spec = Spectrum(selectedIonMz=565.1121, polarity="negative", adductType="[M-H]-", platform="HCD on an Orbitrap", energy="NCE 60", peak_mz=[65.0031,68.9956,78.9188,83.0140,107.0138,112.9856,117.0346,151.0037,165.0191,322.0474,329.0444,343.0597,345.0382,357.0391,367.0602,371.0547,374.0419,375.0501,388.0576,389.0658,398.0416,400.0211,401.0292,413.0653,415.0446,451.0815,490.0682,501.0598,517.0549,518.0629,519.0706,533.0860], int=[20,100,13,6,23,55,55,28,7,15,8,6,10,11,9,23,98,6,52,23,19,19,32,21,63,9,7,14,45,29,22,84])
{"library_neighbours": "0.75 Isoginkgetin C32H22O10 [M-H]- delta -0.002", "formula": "C32H22O10", "name": "Ginkgetin", "smiles": "COc1cc(O)c2c(=O)cc(-c3ccc(OC)c(-c4c(O)cc(O)c5c(=O)cc(-c6ccc(O)cc6)oc45)c3)oc2c1"}
